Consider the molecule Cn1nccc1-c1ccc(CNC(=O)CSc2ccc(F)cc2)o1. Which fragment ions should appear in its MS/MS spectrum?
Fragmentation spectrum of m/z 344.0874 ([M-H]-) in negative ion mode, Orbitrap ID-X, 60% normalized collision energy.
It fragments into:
30-100%: [127.0024]
5-30%: [95.0302, 41.9983, 141.0182]
0-5%: [110.0412]
